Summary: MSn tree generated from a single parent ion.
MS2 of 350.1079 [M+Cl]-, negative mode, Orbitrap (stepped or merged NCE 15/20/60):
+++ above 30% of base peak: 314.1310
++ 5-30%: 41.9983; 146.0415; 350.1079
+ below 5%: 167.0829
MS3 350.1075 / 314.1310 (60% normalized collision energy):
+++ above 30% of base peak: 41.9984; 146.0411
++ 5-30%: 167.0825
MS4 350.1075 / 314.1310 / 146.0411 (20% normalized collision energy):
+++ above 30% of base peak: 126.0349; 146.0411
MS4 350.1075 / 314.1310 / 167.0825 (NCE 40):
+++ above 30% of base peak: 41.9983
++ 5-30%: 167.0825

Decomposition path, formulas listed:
C17H18ClFN3O2-, minus ClH gives C17H17FN3O2-, minus C8H12N2O2 gives C9H5FN-
C17H18ClFN3O2-, minus ClH gives C17H17FN3O2-, minus C9H6FN gives C8H11N2O2-
{"formula": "C17H18FN3O2", "smiles": "NC(=O)C1(NC(=O)c2cnc3ccc(F)cc3c2)CCCCC1"}
